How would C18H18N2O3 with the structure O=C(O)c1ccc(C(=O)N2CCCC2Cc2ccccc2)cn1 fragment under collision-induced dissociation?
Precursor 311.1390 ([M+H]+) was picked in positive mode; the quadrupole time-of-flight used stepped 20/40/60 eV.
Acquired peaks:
[196.0768]=100
[311.1398]=62
[168.0814]=41
[293.1294]=35
[167.0740]=31
[188.1080]=30
[265.1345]=29
[146.0848]=20
[141.0706]=13
[105.0220]=12
[91.0548]=12
[174.0795]=8
[170.0974]=7
[115.0548]=6
[77.0264]=5
[117.0703]=5
